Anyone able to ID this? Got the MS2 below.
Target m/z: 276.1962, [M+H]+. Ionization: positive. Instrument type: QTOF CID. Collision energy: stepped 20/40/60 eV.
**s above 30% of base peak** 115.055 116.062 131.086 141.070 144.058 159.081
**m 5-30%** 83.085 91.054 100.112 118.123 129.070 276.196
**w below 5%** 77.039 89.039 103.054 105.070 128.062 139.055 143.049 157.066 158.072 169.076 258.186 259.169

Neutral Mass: 275.1885
Precursor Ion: C17H26NO2+
Formula: C17H25NO2
Rdbe: 6
Groups: amide, alcohol, benzene ring
Smiles: C(O)C(CC(C)C)NC(=O)C1CC1c1ccccc1C
